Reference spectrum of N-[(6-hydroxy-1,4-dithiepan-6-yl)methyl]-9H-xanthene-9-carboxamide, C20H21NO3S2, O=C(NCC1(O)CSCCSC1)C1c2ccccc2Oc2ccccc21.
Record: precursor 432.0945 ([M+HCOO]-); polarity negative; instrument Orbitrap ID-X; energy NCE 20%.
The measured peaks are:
204.0152 | 100; 181.0655 | 26; 386.0891 | 20;
44.9978 | 14; 41.9982 | 2
